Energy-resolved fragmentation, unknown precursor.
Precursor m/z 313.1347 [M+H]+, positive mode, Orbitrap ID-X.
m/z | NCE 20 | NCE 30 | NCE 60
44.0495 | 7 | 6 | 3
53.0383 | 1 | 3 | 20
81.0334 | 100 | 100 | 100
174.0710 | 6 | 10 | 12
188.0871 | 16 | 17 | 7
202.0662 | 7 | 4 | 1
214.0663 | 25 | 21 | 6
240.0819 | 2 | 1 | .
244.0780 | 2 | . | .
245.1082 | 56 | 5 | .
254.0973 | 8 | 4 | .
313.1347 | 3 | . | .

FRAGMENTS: 245.1082 C14H14FN2O+, 214.0663 C13H9FNO+, 174.0710 C11H9FN+, 81.0334 C5H5O+, 53.0383 C4H5+
FORMULA: C18H17FN2O2
SMILES: CN(Cc1ccco1)C(=O)Cc1cccn1-c1ccc(F)cc1
NAME: 2-[1-(4-FLUOROPHENYL)-1H-PYRROL-2-YL]-N-[(FURAN-2-YL)METHYL]-N-METHYLACETAMIDE
